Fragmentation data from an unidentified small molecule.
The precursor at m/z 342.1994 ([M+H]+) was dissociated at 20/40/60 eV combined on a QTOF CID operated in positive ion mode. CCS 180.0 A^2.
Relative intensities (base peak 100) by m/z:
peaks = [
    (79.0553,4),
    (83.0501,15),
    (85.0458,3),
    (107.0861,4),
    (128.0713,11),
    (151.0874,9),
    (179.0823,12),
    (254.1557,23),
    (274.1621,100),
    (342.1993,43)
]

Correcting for [M+H]+, the parent compound comes out at 342.1994 - 1.0073 = 341.1921 Da.
Formula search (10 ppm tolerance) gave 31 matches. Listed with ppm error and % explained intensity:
C14H26F3N3O3 -1.5 ppm, 98%
C17H25F2N3O2 +1.9 ppm, 100%
C17H28FN3OS -4.7 ppm, 87%
C20H24FN3O +5.2 ppm, 87%
The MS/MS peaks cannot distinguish C17H25F2N3O2 from C14H26F3N3O3. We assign C17H25F2N3O2 (+1.9 ppm error, RDBE 6).
Going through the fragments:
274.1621 C14H22F2NO2+, loss of C3H4N2
254.1557 C14H21FNO2+, loss of C3H5FN2
179.0823 C9H11N2O2+, loss of C8H15F2N
128.0713 C6H10NO2+, loss of C11H16F2N2
107.0861 C8H11+, loss of C9H15F2N3O2
83.0501 C5H7O+, loss of C12H19F2N3O
Interpreted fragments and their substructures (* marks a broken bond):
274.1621 *CC1CCOC1C(=O)NCCC1CCC(F)(F)CC1
179.0823 *C(=O)C1OCCC1Cn1cccn1
83.0501 *CC1CCOC1*
Compound: C1(Cn2cccn2)CCOC1C(=O)NCCC1CCC(F)(F)CC1; Formula: C17H25F2N3O2
